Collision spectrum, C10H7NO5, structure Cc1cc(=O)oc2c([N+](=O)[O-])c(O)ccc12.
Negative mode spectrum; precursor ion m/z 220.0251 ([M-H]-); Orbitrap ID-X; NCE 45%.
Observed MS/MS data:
mz=41.998 int=0.087 | mz=106.042 int=0.157 | mz=122.037 int=0.113 | mz=134.037 int=0.252 (C8H6O2-) | mz=146.037 int=0.594 (C9H6O2-) | mz=162.032 int=0.188 (C9H6O3-) | mz=174.032 int=0.231 (C10H6O3-) | mz=175.027 int=0.097 (C9H5NO3-) | mz=190.027 int=0.369 (C10H6O4-) | mz=203.023 int=0.215 (C10H5NO4-) | mz=220.025 int=1.000 (C10H6NO5-)
